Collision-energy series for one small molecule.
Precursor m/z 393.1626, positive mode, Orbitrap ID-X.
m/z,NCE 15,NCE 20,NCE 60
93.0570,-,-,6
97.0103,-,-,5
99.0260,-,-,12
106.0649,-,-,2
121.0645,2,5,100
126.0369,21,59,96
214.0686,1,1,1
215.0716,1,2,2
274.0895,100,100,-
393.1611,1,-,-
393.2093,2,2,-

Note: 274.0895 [C15H16NO2S+] is the top peak at low CE, replaced by 121.0645 [C8H9O+] once the energy is high.
{"adduct": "[M+H]+", "fragments": "274.0895 C15H16NO2S+; 126.0369 C6H8NS+; 121.0645 C8H9O+; 99.0260 C5H7S+", "formula": "C23H24N2O2S", "smiles": "COc1ccc(CC(=O)NCC(c2cccs2)N2CCc3ccccc32)cc1"}
